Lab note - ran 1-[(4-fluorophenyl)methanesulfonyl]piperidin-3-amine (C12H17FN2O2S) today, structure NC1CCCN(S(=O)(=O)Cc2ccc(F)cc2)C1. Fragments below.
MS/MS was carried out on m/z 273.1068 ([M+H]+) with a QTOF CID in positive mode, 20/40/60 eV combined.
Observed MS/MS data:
30-100%: [109.0453 [C7H6F+]]
5-30%: [83.0294, 118.0326 [C4H8NOS+], 147.0590 [C5H11N2OS+], 192.1189]
0-5%: [84.0810 [C5H10N+], 129.0486 [C5H9N2S+], 273.1076 [C12H18FN2O2S+]]
